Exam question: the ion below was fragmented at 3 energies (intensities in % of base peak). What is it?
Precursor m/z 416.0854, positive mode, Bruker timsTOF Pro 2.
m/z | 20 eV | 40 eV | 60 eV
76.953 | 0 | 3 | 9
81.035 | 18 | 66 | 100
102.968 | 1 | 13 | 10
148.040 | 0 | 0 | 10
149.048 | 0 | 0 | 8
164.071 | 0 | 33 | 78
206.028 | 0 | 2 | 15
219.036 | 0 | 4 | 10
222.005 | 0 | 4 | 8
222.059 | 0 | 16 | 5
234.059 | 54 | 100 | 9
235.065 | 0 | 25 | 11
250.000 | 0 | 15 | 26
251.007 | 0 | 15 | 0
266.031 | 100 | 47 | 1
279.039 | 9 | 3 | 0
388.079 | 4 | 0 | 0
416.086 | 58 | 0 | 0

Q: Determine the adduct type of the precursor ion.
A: [M+H]+
Q: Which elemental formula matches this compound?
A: C18H17N5O3S2
Q: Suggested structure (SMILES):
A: COc1ccc(-c2nc(CSc3nnnn3Cc3ccco3)cs2)cc1OC
